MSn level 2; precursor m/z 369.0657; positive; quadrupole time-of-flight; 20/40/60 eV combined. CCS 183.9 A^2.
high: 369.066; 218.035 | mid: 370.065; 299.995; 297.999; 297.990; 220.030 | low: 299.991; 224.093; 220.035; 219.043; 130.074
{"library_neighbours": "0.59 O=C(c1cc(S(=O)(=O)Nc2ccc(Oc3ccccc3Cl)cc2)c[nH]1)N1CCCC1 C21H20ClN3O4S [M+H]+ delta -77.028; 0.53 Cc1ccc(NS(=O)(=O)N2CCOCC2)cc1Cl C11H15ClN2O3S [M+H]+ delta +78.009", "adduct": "[M+Na]+", "candidate_formulas": "C22H15ClO2 (+1.2 ppm), C10H18ClF2N4O3P (-2.4 ppm), C14H19ClN2O4S (+3.1 ppm); 115 CHNOPSFCl formulas within 10 ppm", "formula": "C14H19ClN2O4S", "fragments": "297.990 C10H10ClNNaO4S+; 219.043 C7H11N2O4S+; 218.035 C10H10ClNNaO+", "smiles": "O=C(O)C(CNS(=O)(=O)N1CCCC1)Cc1ccc(Cl)cc1"}
